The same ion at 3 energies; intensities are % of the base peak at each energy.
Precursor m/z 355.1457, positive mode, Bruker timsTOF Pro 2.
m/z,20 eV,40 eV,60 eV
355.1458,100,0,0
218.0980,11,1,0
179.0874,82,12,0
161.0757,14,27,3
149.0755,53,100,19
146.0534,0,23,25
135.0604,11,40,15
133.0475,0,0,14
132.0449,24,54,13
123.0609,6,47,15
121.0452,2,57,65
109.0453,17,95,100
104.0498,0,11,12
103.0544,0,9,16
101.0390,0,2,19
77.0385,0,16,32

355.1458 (C20H20FN2O3+) dominates at low energy and 109.0453 (C7H6F+) at high energy.
Ion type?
[M+H]+
Candidate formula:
C20H19FN2O3
SMILES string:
o1nc(COc2ccccc2)nc1C1(c2ccc(F)cc2)CCOCC1
Annotated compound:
5-[4-(4-fluorophenyl)oxan-4-yl]-3-(phenoxymethyl)-1,2,4-oxadiazole
